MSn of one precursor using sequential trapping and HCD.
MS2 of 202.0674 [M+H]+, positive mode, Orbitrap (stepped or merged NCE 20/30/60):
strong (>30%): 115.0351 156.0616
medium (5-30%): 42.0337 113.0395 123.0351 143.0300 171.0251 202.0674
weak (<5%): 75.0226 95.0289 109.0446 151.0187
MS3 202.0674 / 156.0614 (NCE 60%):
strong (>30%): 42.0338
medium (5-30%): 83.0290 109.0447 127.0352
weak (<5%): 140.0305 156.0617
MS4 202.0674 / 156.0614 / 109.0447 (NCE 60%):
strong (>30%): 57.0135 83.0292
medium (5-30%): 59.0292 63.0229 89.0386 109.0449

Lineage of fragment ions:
C9H10F2NO2+, minus CH2O2 gives C8H8F2N+, minus CH2FN gives C7H6F+
Question: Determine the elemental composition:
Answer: C9H9F2NO2
Question: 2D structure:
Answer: CNC(C(=O)O)c1cc(F)ccc1F
